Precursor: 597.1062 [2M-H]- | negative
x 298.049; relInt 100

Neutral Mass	299.0561
Formula	C13H14ClNO5
Instrument	Bruker timsTOF Pro 2
Collision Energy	20 eV
Ccs	223.6
